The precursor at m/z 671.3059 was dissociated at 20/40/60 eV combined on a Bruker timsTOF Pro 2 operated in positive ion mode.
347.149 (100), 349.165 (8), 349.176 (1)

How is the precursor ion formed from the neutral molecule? [2M+Na]+. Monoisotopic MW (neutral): 324.1586. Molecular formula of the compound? C18H20N4O2. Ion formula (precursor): C36H40N8NaO4+. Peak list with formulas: 347.149 C18H20N4NaO2+.
